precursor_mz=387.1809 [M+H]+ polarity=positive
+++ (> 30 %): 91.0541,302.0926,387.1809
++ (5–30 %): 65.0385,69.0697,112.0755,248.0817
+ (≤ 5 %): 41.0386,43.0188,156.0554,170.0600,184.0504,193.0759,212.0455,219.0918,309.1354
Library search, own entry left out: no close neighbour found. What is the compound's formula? C23H22N4O2. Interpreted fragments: 302.0926 C18H12N3O2+, 112.0755 C6H10NO+, 91.0541 C7H7+, 69.0697 C5H9+, 65.0385 C5H5+. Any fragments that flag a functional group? 91.0541 = benzyl/tropylium. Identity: 5-BENZYL-7-(PIPERIDINE-1-CARBONYL)-4H,5H-PYRAZOLO[1,5-A]QUINOXALIN-4-ONE. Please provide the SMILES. C1CCCCN1C(=O)c1ccc2c(c1)n(Cc1ccccc1)c(=O)c1ccnn12. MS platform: Orbitrap ID-X, MSn scans merged into one pseudo-MS2. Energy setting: NCE 20/40/45/60 merged.
